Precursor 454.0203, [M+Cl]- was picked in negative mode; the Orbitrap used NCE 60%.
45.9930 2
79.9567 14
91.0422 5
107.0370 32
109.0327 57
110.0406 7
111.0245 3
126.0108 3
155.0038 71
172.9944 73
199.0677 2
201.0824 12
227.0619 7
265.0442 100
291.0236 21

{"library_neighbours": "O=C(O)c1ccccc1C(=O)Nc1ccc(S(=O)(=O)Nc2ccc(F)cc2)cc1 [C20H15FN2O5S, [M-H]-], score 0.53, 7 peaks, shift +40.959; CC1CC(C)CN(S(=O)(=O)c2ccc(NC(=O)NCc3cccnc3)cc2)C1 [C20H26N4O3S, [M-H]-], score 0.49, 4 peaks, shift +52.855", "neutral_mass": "419.0507", "candidate_formulas": "C19H15ClFN3O3S (+0.6 ppm), C12H14F4N3O7P (+0.8 ppm), C11H19ClFN5O5S2 (+2.1 ppm), C14H10ClF4N7O2 (-2.8 ppm), C15H17NO11S (-3.2 ppm); 134 CHNOPSFCl formulas within 5 ppm", "formula": "C19H15ClFN3O3S", "precursor_ion": "C19H15Cl2FN3O3S-", "groups": "aniline nitrogen; sulfonamide; urea; benzene ring; aryl fluoride; aryl chloride", "smiles": "O=C(Nc1ccc(Cl)cc1)Nc1ccc(S(=O)(=O)Nc2ccc(F)cc2)cc1", "name": "4-{[(4-chloroanilino)carbonyl]amino}-N-(4-fluorophenyl)benzenesulfonamide"}
